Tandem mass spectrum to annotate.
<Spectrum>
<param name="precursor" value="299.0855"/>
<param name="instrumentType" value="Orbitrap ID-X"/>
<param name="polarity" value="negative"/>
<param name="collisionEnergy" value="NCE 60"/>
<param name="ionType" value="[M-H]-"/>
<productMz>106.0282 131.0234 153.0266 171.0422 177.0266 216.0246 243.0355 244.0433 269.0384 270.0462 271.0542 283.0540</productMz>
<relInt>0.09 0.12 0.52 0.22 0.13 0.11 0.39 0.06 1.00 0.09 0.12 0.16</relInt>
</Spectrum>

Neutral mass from [M-H]-: 299.0855 + 1.0073 = 300.0928 Da.
25 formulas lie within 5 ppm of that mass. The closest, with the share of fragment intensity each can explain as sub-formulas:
C16H16N2O2S -1.6 ppm, 64%
C7H18FN6O2PS -1.9 ppm, 72%
C14H10F2N6 -2.4 ppm, 100%
C8H18ClFN6OS -2.5 ppm, 68%
C9H16N8S2 -3.9 ppm, 93%
Highest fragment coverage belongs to C14H10F2N6, which deviates by -2.4 ppm and has RDBE 12.
Fragment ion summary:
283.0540 C13H5F2N6-, loss of CH4
271.0542 C12H5F2N6-, loss of ethylene (C2H4)
270.0462 C12H4F2N6-, loss of C2H5
269.0384 C12H3F2N6-, loss of C2H6
244.0433 C11H4F2N5-, loss of C3H5N
243.0355 C11H3F2N5-, loss of C3H6N
171.0422 C7H3N6-, loss of C7H6F2
Cleavage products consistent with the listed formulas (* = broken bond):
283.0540 *Cn1cnc2c(Nc3cc(F)cc(F)c3)nc(C#N)nc21
271.0542 *n1cnc2c(Nc3cc(F)cc(F)c3)nc(C#N)nc21
270.0462 *n1cnc2c(Nc3cc(F)cc(F)c3)nc(C#N)nc21
269.0384 *n1cnc2c(Nc3cc(F)cc(F)c3)nc(C#N)nc21
We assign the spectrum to Cruzain-IN-1, formula C14H10F2N6, SMILES CCn1cnc2c(Nc3cc(F)cc(F)c3)nc(C#N)nc21.
